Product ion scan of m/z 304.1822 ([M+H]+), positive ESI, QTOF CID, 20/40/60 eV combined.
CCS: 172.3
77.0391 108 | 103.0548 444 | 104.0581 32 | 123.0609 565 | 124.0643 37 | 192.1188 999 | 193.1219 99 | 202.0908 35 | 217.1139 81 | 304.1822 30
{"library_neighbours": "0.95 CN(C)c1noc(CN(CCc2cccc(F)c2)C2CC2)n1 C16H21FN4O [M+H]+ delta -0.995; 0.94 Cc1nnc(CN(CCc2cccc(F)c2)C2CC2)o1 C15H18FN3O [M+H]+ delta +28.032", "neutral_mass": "303.1747", "formula": "C17H22FN3O", "smiles": "C(CN(Cc1nnc(C(C)C)o1)C1CC1)c1cccc(F)c1"}
